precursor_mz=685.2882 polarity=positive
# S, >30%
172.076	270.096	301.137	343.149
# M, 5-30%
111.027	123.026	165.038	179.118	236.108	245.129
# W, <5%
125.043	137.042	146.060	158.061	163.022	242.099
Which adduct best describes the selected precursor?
[2M+H]+
Neutral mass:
342.1402
Chemical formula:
C19H22N2O2S
Structure, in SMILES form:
CC(=O)N(C)Cc1cccc(NC(=O)C2CC2c2ccc(C)s2)c1
Instrument:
Bruker timsTOF Pro 2
Energy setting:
40 eV
CCS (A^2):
248.6
